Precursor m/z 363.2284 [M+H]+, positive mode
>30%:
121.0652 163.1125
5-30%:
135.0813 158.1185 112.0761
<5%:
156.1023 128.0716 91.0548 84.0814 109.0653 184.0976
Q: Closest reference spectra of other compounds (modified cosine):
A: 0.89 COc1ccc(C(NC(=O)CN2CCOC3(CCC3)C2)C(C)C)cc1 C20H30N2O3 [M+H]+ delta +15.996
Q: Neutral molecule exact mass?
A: 362.2206
Q: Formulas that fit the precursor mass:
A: C20H30N2O4 (+1.6 ppm), C14H31N6O3P (+4.4 ppm), C21H31FN2S (+5.3 ppm), C19H33F2O2P (+6.9 ppm), C23H32ClF (+9.6 ppm); 32 CHNOPSFCl formulas within 10 ppm
Q: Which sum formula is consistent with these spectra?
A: C20H30N2O4
Q: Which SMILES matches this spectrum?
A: CCOC(=O)C1CCN(C(=O)NC(c2ccc(OC)cc2)C(C)C)CC1
Q: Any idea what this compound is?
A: ethyl 1-{[1-(4-methoxyphenyl)-2-methylpropyl]carbamoyl}piperidine-4-carboxylate
Q: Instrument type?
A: Bruker timsTOF Pro 2
Q: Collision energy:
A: 40 eV
Q: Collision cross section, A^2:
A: 192.6
